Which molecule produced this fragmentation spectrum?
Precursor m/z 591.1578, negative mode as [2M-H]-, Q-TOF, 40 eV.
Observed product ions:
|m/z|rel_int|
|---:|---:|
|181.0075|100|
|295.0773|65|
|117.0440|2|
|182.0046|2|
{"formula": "C13H16N2O4S", "smiles": "CCC(C)(CNS(=O)(=O)c1cccc(C#N)c1)C(=O)O", "name": "2-[(3-cyanobenzenesulfonamido)methyl]-2-methylbutanoic acid"}
